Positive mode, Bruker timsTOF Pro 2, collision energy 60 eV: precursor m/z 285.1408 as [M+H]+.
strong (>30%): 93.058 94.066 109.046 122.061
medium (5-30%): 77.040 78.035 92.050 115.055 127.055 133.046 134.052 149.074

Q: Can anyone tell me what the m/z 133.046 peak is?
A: C9H6F+
Q: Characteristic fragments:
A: 109.046 = fluorobenzyl
Q: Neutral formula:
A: C17H17FN2O
Q: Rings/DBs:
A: 10
Q: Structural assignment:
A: c1cc(C2CCN(C(=O)c3ccc(C)nc3)C2)ccc1F
Q: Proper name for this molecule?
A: 5-[3-(4-fluorophenyl)pyrrolidine-1-carbonyl]-2-methylpyridine
